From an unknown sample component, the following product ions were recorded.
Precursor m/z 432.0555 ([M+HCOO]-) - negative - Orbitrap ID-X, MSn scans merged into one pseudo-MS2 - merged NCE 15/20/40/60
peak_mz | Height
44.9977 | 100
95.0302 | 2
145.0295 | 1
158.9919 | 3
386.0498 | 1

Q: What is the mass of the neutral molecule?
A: 387.0577
Q: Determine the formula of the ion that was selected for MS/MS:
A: C20H15FNO7S-
Q: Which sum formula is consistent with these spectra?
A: C19H14FNO5S
Q: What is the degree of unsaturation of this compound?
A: 13
Q: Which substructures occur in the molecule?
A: amide; sulfone; benzene ring; aryl fluoride
Q: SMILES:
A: O=C(c1cc(=O)c2ccccc2o1)N1CC(S(=O)(=O)c2ccc(F)cc2)C1
